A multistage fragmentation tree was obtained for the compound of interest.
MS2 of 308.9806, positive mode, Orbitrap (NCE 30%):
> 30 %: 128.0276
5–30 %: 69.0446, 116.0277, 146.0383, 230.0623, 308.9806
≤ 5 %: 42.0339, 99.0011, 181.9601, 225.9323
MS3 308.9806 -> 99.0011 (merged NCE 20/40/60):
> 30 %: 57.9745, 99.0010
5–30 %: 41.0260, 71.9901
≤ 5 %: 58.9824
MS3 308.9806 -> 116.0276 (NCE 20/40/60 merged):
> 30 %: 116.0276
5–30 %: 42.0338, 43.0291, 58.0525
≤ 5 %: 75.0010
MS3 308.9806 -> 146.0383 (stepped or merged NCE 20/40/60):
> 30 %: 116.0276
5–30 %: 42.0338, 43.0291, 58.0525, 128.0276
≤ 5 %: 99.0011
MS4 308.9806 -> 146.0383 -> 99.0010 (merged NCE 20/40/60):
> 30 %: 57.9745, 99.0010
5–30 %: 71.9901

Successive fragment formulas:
C11H10BrN4S+ -(C8H7BrN2)-> C3H3N2S+
C11H10BrN4S+ -(C8H4BrN)-> C3H6N3S+
1. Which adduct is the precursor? [M+H]+
2. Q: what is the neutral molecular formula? C11H9BrN4S
3. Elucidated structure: Cc1nnc2n1N=C(c1ccc(Br)cc1)CS2
